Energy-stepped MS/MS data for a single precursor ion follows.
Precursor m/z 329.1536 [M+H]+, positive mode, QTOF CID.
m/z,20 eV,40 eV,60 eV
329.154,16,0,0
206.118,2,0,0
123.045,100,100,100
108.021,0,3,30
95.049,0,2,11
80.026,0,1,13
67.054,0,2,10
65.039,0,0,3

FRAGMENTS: 123.045 C7H7O2+; 108.021 C6H4O2+; 95.049 C6H7O+; 80.026 C5H4O+
FORMULA: C15H24N2O4S
SMILES: CCCS(=O)(=O)NC1CCN(C(=O)c2ccoc2CC)CC1
